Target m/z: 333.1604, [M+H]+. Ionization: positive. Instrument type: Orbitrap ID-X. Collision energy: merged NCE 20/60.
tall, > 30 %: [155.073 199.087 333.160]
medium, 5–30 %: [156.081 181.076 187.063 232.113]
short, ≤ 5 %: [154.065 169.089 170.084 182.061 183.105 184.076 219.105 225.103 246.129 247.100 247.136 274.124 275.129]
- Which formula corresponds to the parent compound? C21H20N2O2
- State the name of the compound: ROCK inhibitor-2
- Annotated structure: COc1cccc(C(C)NC(=O)c2ccc(-c3ccncc3)cc2)c1
